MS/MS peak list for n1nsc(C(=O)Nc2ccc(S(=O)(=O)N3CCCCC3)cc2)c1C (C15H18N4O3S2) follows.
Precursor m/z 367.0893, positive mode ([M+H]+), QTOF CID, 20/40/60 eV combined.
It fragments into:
strong (>30%): 84.0810 190.0331 253.9947
medium (5-30%): 86.0967 98.9902 160.0224 162.0379 175.0096
CCS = 190.4
